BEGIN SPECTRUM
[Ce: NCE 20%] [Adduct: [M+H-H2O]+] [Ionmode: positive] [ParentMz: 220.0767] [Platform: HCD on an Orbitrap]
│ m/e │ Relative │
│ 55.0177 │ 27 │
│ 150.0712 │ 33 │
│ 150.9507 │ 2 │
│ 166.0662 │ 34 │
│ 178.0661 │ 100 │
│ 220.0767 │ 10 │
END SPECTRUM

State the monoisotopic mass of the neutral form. 237.0801. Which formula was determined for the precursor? C12H11FNO2+. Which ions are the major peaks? 178.0661 C10H9FNO+; 166.0662 C9H9FNO+; 150.0712 C9H9FN+; 55.0177 C3H3O+. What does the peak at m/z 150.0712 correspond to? C9H9FN+. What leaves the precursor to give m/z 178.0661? C2H2O. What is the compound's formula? C12H12FNO3. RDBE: 7. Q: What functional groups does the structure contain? carboxylic acid, lactam, benzene ring, aryl fluoride. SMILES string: O=C(O)CCN1C(=O)CCc2cc(F)ccc21.
